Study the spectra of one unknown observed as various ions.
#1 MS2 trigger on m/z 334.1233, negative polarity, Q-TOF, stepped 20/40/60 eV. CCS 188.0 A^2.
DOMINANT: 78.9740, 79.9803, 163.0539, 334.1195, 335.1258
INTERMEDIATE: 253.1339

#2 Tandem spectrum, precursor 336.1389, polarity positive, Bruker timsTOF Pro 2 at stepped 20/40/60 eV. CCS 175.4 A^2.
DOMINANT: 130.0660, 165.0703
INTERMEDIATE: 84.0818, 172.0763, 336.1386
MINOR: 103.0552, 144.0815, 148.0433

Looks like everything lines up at 335.1306 from 334.1233 as [M-H]-, 335.1316 from 336.1389 as [M+H]+ neutral.
Question: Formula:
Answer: C16H21N3O3S
Question: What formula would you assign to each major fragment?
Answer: from the [M+H]+ precursor, 172.0763 C11H10NO+; 148.0433 C5H10NO2S+; 130.0660 C9H8N+; 84.0818 C5H10N+
Question: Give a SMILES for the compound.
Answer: NS(=O)(=O)C1CCCN(C(=O)CCc2ccc3[nH]ccc3c2)C1
